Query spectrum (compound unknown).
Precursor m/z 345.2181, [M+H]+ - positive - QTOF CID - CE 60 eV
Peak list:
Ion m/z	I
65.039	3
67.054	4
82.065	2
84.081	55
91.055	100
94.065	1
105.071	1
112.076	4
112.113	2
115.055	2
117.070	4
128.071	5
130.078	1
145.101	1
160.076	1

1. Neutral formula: C20H28N2O3
2. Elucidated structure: CCOC(=O)N1CCCC(C(=O)NCC2(c3ccccc3)CCC2)C1
